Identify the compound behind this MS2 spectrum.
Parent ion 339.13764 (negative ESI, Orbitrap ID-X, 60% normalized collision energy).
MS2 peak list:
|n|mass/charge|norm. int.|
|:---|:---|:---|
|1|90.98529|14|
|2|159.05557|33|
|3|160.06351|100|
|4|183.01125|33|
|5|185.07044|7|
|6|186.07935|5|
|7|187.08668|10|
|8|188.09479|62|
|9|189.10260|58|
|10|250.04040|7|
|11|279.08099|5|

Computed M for [M-H]-: 339.13764 + 1.0073 = 340.1449
There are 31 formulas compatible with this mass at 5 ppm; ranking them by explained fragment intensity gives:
C16H24N2O4S -2.2 ppm, 98%
C17H17FN6O +0.4 ppm, 94%
C14H18F2N6O2 -3.0 ppm, 94%
C10H25N6O3PS +0.8 ppm, 90%
C9H21FN8O3S +2.3 ppm, 88%
Discriminating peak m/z 90.98529: C16H24N2O4S explains as C2H3O2S-; C17H17FN6O has no candidate.
Since C16H24N2O4S explains more fragment intensity than any rival, it was chosen (-2.2 ppm, RDBE 6).
Main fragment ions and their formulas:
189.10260 C11H13N2O-, loss of C5H10O3S
188.09479 C11H12N2O-, loss of C5H11O3S
183.01125 C8H7O3S-, loss of C8H16N2O
160.06351 C9H8N2O-, loss of C7H15O3S
159.05557 C9H7N2O-, loss of C7H16O3S
Proposed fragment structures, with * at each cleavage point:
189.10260 *Nc1ccc2c(c1)CCC(=O)N2CC
188.09479 *Nc1ccc2c(c1)CCC(=O)N2CC
160.06351 *Nc1ccc2c(c1)CCC(=O)N2*
159.05557 *Nc1ccc2c(c1)CCC(=O)N2*
Taken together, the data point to CCN1C(=O)CCc2cc(NS(=O)(=O)CCOC(C)C)ccc21 (C16H24N2O4S).
